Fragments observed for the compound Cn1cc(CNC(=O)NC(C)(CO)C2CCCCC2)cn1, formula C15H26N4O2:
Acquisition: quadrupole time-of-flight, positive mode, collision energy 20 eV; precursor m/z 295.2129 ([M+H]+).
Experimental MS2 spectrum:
81.0705	83
83.0608	1000
95.0607	126
123.1175	236
141.1281	64
155.0939	375
158.1549	531
213.1600	70
295.2126	138
